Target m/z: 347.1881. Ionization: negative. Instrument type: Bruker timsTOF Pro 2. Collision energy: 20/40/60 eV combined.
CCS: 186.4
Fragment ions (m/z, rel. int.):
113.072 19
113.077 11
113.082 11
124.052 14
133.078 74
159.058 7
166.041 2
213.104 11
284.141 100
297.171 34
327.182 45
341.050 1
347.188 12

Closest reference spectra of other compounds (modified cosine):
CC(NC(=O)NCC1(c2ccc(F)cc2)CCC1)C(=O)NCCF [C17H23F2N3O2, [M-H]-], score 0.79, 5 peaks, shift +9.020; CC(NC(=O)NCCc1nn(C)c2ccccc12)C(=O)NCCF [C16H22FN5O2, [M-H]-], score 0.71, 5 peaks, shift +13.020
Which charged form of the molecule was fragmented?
[M-H]-
Candidate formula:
C18H25FN4O2
What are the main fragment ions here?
327.182 C18H23N4O2-, 284.141 C16H18N3O2-, 133.078 C5H10FN2O-
Structure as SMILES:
Cc1ccc2c(CCNC(=O)NC(C)C(=O)NCCF)cn(C)c2c1
